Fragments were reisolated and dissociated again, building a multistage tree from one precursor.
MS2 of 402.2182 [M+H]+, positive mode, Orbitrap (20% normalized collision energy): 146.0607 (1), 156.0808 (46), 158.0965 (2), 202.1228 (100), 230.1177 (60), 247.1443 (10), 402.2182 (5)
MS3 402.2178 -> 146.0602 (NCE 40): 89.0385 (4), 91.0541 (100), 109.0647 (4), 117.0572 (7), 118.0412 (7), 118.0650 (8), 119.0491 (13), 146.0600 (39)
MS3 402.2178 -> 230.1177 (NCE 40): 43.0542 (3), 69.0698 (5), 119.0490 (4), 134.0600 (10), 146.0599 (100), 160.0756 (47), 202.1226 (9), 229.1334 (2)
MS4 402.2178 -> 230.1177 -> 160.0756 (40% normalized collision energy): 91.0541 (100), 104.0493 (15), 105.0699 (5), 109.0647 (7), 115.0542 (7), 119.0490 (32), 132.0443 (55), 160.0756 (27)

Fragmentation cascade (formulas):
C25H28N3O2+ -(C16H20N2O)-> C9H8NO+
C25H28N3O2+ -(C11H12N2)-> C14H16NO2+ -(C4H6O)-> C10H10NO+
Identify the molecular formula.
C25H27N3O2
What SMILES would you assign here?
CC(C)CC(C(=O)N1CCc2[nH]c3ccccc3c2C1)N1Cc2ccccc2C1=O
